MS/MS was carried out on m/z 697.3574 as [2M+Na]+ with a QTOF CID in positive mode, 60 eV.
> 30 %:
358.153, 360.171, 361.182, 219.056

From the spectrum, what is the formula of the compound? C17H27N3O2S
Name: 3-[2-(4-ethyl-5-methyl-1,3-thiazol-2-yl)ethyl]-1-(octahydro-1-benzofuran-4-yl)urea
SMILES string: CCc1nc(CCNC(=O)NC2CCCC3OCCC23)sc1C
